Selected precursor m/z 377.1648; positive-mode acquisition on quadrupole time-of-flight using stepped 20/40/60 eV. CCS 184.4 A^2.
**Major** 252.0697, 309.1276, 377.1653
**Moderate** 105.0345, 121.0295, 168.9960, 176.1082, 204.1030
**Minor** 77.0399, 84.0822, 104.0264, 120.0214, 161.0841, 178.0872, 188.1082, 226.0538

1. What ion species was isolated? [M+H]+
2. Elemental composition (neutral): C18H24N4O3S
3. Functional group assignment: amide; sulfonamide; benzene ring; piperidine; imidazole
4. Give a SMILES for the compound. C1CCCN(S(=O)(=O)c2cccc(C(=O)NCCCn3ccnc3)c2)C1
